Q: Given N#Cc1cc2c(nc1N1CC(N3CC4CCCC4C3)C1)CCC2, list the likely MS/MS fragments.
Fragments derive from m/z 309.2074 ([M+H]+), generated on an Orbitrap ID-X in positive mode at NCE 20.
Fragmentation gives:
HIGH (over 30%): [309.208 [C19H25N4+]]
MID (5 to 30%): [124.112 [C8H14N+] 150.128 [C10H16N+] 198.103 [C12H12N3+] 200.118 [C12H14N3+]]
